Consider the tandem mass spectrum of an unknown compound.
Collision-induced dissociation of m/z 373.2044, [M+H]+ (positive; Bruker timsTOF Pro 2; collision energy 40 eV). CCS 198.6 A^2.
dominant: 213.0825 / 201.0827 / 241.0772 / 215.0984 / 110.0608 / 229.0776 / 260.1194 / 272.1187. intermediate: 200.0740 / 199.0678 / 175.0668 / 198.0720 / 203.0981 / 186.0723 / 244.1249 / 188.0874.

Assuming [M+H]+, subtracting the adduct gives 373.2044 - 1.0073 = 372.1971 Da for the neutral.
Mass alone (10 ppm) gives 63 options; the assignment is C20H25FN4O2, error +2.6 ppm, RDBE 10.
Explained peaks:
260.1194 C14H15FN3O+, loss of C6H11NO
241.0772 C14H10FN2O+, loss of C6H16N2O
229.0776 C13H10FN2O+, loss of C7H16N2O
215.0984 C13H12FN2+, loss of C7H14N2O2
213.0825 C13H10FN2+, loss of C7H16N2O2
201.0827 C12H10FN2+, loss of C8H16N2O2
200.0740 C12H9FN2+, loss of C8H17N2O2
199.0678 C12H8FN2+, loss of C8H18N2O2
175.0668 C10H8FN2+, loss of C10H18N2O2
Portions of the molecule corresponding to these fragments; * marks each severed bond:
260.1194 *C1CC(=O)N(C)C1c1cnn(-c2ccc(F)cc2)c1
175.0668 *C(*)c1cnn(-c2ccc(F)cc2)c1
Formula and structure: C20H25FN4O2; CN1C(=O)CC(CNC(=O)C(C)(C)C)C1c1cnn(-c2ccc(F)cc2)c1
